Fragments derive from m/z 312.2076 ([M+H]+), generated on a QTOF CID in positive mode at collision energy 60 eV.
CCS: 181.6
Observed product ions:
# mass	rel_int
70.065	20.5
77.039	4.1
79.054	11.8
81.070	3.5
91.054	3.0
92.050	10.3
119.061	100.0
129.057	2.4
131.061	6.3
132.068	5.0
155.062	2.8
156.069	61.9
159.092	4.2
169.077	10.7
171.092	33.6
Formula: C19H25N3O
Groups: amide; benzene ring; pyrrolidine; imidazole
Smiles: O=C(CCC1CCCC1)N1CCCC1c1nc2ccccc2[nH]1
Name: 1-[2-(1H-1,3-benzodiazol-2-yl)pyrrolidin-1-yl]-3-cyclopentylpropan-1-one
